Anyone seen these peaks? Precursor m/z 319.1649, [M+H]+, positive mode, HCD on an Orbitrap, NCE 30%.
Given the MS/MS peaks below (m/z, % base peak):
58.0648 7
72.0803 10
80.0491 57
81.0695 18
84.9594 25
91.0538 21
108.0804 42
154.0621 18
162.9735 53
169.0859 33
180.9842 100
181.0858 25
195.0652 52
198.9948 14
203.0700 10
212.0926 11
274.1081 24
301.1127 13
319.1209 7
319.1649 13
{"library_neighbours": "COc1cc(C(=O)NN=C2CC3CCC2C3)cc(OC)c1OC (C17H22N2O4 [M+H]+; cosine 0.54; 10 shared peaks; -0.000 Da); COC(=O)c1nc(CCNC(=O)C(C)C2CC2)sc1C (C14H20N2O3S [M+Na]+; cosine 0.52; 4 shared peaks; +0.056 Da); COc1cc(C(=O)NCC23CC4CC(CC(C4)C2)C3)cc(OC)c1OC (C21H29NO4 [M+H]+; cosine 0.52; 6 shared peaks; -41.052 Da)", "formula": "C17H22N2O4", "smiles": "c1c(C(=O)NN=CC2CC=CCC2)cc(OC)c(OC)c1OC"}
